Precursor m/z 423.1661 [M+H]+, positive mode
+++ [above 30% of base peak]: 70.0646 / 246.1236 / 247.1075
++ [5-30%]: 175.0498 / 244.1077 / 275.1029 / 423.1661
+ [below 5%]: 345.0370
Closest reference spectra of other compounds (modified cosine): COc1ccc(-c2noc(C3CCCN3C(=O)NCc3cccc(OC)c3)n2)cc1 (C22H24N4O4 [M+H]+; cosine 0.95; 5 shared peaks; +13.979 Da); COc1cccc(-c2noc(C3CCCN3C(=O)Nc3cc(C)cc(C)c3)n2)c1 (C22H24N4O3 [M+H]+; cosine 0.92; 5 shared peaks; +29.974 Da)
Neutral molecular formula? C22H22N4O5
Determine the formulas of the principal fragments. 247.1075 C13H15N2O3+, 246.1236 C13H16N3O2+, 244.1077 C13H14N3O2+, 175.0498 C9H7N2O2+, 70.0646 C4H8N+
Peaks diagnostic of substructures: 70.0646 = pyrrolinium (proline/pyrrolidine immonium)
IHD? 14
Structure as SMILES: COc1ccc(-c2noc(C3CCCN3C(=O)Nc3ccc4c(c3)OCCO4)n2)cc1
Instrument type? Orbitrap ID-X
Which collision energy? 15% (normalized)
